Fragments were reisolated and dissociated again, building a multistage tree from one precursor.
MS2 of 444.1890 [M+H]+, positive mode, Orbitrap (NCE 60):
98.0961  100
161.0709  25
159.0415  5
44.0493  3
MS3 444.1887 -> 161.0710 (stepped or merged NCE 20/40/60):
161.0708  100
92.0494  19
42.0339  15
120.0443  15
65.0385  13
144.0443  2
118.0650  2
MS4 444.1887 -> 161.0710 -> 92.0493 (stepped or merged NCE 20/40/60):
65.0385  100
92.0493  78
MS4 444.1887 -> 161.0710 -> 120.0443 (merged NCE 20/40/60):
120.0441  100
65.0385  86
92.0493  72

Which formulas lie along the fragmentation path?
C24H25F3N3O2+ -(C15H16F3NO)-> C9H9N2O+ -(C3H3NO)-> C6H6N+
C24H25F3N3O2+ -(C15H16F3NO)-> C9H9N2O+ -(C2H3N)-> C7H6NO+
FORMULA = C24H24F3N3O2
SMILES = Cc1nc2ccccc2c(=O)n1CC1CCN(C(=O)Cc2cccc(C(F)(F)F)c2)CC1
